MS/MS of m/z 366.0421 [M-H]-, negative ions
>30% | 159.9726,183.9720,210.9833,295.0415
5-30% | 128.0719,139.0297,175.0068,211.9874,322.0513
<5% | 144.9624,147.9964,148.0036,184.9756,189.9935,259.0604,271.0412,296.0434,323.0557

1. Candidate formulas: C15H7ClFN9 (-0.9 ppm), C16H15Cl2N3O3 (+0.9 ppm), C10H20F2NO5PS2 (+1.4 ppm), C17H9F4NO4 (+7.1 ppm), C11H21Cl2F2N3S2 (-7.7 ppm); 142 CHNOPSFCl formulas within 10 ppm
2. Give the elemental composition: C16H15Cl2N3O3
3. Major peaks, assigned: 322.0513 C15H14Cl2N3O-, 295.0415 C14H13Cl2N2O-, 210.9833 C9H5Cl2N2-, 175.0068 C9H4ClN2-, 139.0297 C9H3N2-, 128.0719 C6H10NO2-
4. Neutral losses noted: CO2 (carbon dioxide) to 322.0513
5. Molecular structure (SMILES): O=C(O)C1CCCN(C(=O)c2cnn(-c3ccc(Cl)cc3Cl)c2)C1
6. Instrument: Bruker timsTOF Pro 2
7. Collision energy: 40 eV
8. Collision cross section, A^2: 184.0
